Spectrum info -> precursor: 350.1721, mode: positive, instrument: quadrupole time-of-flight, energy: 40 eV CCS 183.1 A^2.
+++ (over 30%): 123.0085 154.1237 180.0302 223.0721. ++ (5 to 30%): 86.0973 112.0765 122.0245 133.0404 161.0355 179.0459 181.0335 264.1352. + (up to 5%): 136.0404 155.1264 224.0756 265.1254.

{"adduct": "[M+H]+", "formula": "C17H23N3O5", "fragments": "223.0721 C10H11N2O4+; 180.0302 C8H6NO4+; 154.1237 C9H16NO+", "rdbe": "8", "smiles": "CCCN1CCN(C(=O)c2cccn(CC(=O)O)c2=O)C(C)(C)C1=O"}
